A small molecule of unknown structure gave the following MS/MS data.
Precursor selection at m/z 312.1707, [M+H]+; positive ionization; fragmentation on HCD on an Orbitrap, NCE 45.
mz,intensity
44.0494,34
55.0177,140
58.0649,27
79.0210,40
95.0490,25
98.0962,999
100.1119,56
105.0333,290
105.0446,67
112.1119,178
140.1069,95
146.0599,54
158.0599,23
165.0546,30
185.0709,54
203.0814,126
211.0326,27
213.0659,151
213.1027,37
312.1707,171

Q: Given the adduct [M+H]+, what is the neutral mass? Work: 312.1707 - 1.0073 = 311.1634 Da.
Exam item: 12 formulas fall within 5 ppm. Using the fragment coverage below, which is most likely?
C18H21N3O2 +0.1 ppm, 96%
C9H23FN7O2P -0.2 ppm, 79%
C10H23ClFN7O -0.8 ppm, 77%
C8H19F2N9O2 +1.4 ppm, 82%
C15H22FN3O3 -3.5 ppm, 81%
Final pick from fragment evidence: C18H21N3O2, at +0.1 ppm, RDBE 10.
Reading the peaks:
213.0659 C12H9N2O2+, loss of C6H13N
203.0814 C11H11N2O2+, loss of C7H11N
185.0709 C11H9N2O+, loss of C7H13NO
140.1069 C8H14NO+, loss of C10H8N2O
112.1119 C7H14N+, loss of C11H8N2O2
100.1119 C6H14N+, loss of C12H8N2O2
98.0962 C6H12N+, loss of C12H10N2O2
55.0177 C3H3O+, loss of C15H19N3O
44.0494 C2H6N+, loss of C16H16N2O2
Rough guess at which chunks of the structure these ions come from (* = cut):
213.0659 *C(=O)Cn1cnc(-c2ccccc2)cc1=O
185.0709 *Cn1cnc(-c2ccccc2)cc1=O
140.1069 *CC(=O)N1CCCCCC1
100.1119 *N1CCCCCC1
Annotated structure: 3-(2-(azepan-1-yl)-2-oxoethyl)-6-phenylpyrimidin-4(3H)-one (C18H21N3O2), O=c1cc(-c2ccccc2)ncn1CC(=O)N1CCCCCC1
